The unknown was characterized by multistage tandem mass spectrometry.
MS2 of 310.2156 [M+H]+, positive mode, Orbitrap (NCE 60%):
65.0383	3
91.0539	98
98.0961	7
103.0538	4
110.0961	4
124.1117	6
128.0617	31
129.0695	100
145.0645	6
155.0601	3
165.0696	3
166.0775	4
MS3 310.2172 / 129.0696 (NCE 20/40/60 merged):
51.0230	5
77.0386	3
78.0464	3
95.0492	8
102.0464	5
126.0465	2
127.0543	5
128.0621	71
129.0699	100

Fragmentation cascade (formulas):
C21H28NO+, minus C11H19NO gives C10H9+
Question: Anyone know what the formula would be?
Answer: C21H27NO
Question: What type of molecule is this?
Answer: Diphenylmethanes
Question: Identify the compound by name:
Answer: Diphenidol
Question: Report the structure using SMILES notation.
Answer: OC(CCCN1CCCCC1)(c1ccccc1)c1ccccc1
